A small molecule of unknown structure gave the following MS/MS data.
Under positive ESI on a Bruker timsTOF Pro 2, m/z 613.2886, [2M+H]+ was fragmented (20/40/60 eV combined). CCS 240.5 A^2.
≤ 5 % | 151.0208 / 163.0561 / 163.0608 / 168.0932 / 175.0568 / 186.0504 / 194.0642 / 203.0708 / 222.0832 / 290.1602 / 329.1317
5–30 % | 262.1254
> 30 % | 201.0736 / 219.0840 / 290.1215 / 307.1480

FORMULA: C16H22N2O2S
SMILES: Cc1ccc(SC2CCCC2)c(C(=O)NC(C)C(N)=O)c1
